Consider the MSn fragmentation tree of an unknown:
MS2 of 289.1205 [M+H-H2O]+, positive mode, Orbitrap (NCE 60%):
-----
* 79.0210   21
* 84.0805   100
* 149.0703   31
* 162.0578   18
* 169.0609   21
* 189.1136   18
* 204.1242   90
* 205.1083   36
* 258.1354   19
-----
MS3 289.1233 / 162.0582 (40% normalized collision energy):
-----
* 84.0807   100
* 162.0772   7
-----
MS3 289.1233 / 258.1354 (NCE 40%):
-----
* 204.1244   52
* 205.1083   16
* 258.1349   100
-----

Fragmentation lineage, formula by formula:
C12H21N2O4S+, minus C6H9NO2 gives C6H12NO2S+
{"formula": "C12H22N2O5S", "smiles": "CCCN(CC(=O)O)C(=O)C1CCN(S(C)(=O)=O)CC1"}
